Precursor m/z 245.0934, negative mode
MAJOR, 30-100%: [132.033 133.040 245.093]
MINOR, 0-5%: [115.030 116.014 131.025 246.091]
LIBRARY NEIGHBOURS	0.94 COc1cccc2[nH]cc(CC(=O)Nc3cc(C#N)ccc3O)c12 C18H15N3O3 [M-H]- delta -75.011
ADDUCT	[M-H]-
FORMULA	C13H14N2O3
FRAGMENTS	133.040 C7H5N2O-, 132.033 C7H4N2O-, 116.014 C7H2NO-
SMILES	N#Cc1ccc(O)c(NC(=O)C2CCCOC2)c1
NAME	N-(5-cyano-2-hydroxyphenyl)oxane-3-carboxamide
INSTRUMENT	Bruker timsTOF Pro 2
COLLISION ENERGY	20/40/60 eV combined
CCS	158.9
